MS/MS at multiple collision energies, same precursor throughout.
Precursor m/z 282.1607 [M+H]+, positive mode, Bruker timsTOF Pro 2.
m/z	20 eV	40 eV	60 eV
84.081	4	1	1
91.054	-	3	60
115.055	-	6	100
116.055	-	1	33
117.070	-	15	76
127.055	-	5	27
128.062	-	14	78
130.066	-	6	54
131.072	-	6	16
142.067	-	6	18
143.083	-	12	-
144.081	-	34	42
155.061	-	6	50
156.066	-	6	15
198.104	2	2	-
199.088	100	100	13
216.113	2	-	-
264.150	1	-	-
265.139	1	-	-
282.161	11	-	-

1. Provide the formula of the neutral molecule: C17H19N3O
2. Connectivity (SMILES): Cc1ccc(-c2cc(C(=O)N3CC4(CC4)C3)n[nH]2)c(C)c1
